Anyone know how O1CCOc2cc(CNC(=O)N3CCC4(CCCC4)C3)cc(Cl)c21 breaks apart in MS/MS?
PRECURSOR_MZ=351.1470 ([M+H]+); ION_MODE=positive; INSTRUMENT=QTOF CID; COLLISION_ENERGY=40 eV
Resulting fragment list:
dominant, above 30% of base peak: m/z 183.0215 [C9H8ClO2+], 152.1077 [C9H14NO+]
intermediate, 5-30%: m/z 109.1015 [C8H13+], 155.0263 [C8H8ClO+]
minor, below 5%: m/z 157.0058 [C7H6ClO2+], 67.0544 [C5H7+], 126.1282 [C8H16N+], 91.0543 [C7H7+], 165.0107 [C9H6ClO+]
